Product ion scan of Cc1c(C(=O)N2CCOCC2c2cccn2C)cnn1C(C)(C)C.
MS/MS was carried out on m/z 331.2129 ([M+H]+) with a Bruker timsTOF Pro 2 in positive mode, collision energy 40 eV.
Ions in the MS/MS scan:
109.0405(100)(C5H5N2O+) 124.0763(6)(C7H10NO+) 152.0824(17)(C7H10N3O+)
CCS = 180.3
